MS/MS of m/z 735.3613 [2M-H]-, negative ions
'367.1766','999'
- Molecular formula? C20H24N4O3
- Precursor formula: C40H47N8O6-
- Fragmentation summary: 367.1766 C20H23N4O3-
- Compute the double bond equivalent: 11
- MS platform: Bruker timsTOF Pro 2
- Collision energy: 40 eV
- Collision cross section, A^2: 280.9
